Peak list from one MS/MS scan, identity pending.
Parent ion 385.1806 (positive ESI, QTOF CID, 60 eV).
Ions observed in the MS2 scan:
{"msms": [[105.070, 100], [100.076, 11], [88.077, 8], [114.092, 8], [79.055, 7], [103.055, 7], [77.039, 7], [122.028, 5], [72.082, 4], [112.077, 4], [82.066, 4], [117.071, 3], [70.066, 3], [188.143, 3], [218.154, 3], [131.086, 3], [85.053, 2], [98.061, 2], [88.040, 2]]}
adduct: [M+H]+
formula: C18H28N2O5S
smiles: Cc1ccccc1CCCN1CCOC(CN(CC(=O)O)S(C)(=O)=O)C1
name: 2-[N-({4-[3-(2-methylphenyl)propyl]morpholin-2-yl}methyl)methanesulfonamido]acetic acid
